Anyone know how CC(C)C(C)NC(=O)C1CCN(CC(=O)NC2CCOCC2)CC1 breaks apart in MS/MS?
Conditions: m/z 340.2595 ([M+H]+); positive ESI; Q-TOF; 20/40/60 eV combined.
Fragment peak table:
strong (>30%): 211.182 340.260
medium (5-30%): 96.082 112.077 124.077 126.092 253.156
weak (<5%): 98.061
Collision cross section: 195.5
